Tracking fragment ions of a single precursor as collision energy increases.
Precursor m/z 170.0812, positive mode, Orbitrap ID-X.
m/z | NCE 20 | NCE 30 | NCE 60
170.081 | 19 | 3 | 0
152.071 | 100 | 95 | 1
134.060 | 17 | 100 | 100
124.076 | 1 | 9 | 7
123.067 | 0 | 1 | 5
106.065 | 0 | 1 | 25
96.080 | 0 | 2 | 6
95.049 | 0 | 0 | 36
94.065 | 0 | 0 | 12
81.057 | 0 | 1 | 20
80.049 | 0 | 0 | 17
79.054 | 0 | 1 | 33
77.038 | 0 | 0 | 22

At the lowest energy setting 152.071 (C8H10NO2+) is the base peak; at the highest, 134.060 (C8H8NO+) is.
ADDUCT	[M+H]+
FRAGMENTS	152.071 C8H10NO2+, 134.060 C8H8NO+, 106.065 C7H8N+, 94.065 C6H8N+, 81.057 C5H7N+, 80.049 C5H6N+
FORMULA	C8H11NO3
NP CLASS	Alkaloids; Nicotinic acid alkaloids; Pyridine alkaloids
SMILES	Cc1ncc(CO)c(CO)c1O
NAME	pyridoxine
REPORTED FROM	Homo sapiens, Escherichia coli
